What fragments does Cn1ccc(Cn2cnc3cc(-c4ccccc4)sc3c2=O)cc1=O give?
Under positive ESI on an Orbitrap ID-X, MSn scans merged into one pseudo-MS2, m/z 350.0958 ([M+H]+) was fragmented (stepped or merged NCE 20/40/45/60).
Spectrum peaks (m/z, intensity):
ProductMz    Rel. Int.    annotation
--------------------------------------
41.0386      2
42.0338      6
51.0230      5
52.0308      11
53.0385      16
65.0385      4
67.0540      6
79.0416      2            C5H5N+
93.0572      5            C6H7N+
94.0649      100          C6H8N+
96.0441      3            C5H6NO+
122.0598     5            C7H8NO+
123.0677     4            C7H9NO+
130.0650     7
140.0494     6
202.0320     8
212.0165     4            C12H6NOS+
213.0481     2            C12H9N2S+
350.0954     41           C19H16N3O2S+
